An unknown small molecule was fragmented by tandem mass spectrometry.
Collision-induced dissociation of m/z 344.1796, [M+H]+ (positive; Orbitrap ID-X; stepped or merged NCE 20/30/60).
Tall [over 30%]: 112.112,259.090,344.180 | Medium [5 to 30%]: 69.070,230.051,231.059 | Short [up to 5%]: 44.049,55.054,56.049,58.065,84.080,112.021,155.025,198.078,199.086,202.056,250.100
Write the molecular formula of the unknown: C19H25N3OS. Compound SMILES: CCOc1ccc(-c2ccc(SCCN3CCCCC3)nn2)cc1.
